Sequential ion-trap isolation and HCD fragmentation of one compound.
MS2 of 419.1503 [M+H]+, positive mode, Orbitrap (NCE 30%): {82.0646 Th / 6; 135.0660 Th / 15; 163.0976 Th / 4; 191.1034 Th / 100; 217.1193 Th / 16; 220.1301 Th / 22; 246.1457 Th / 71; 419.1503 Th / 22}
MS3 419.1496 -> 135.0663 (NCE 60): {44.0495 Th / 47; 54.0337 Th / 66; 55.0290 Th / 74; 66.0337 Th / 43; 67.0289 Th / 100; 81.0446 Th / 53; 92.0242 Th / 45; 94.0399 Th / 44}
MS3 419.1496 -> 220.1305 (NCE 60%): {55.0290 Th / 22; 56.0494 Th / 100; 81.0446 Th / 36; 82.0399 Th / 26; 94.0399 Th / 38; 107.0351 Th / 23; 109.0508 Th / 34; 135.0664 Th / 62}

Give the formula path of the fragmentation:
C18H21ClFN8O+ -(C9H7ClFNO)-> C9H14N7+
Which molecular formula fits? C18H20ClFN8O. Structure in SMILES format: CCn1nnc2c(N3CCN(CC(=O)Nc4ccc(F)c(Cl)c4)CC3)ncnc21.
